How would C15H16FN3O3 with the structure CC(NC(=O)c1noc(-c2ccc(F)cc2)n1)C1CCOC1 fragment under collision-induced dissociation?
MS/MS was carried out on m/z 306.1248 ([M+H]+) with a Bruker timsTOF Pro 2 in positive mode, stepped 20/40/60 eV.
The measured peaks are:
mz|Rel. Int. [%]
69.070|4
75.023|4
79.055|4
81.070|10
95.030|33
97.065|5
99.081|24
114.092|3
123.024|100
165.046|3
208.052|12
220.052|8
234.068|2
306.125|31
CCS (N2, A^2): 171.0
